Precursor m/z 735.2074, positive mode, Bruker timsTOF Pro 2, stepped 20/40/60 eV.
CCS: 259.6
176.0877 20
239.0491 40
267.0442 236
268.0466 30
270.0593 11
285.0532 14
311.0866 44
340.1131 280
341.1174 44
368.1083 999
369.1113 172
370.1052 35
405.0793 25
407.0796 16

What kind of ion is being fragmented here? [2M+H]+
Deduce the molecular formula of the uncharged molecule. C16H18FN3O4S
Q: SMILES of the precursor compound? O=C1CN(S(=O)(=O)c2ccc(C(=O)N3CCC=C(F)C3)cc2)CCN1
